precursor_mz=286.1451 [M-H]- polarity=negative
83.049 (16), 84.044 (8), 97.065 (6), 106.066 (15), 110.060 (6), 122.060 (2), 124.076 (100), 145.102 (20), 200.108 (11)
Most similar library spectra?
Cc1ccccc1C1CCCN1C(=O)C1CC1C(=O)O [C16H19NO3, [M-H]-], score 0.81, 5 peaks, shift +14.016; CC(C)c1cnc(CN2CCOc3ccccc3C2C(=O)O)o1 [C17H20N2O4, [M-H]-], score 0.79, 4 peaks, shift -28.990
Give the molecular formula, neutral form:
C17H21NO3
Degrees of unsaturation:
8
2D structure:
Cc1ccccc1C1CC(C)N(C(=O)C2(C(=O)O)CC2)C1
Which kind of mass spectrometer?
Bruker timsTOF Pro 2
Energy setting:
40 eV
Collision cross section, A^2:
171.7
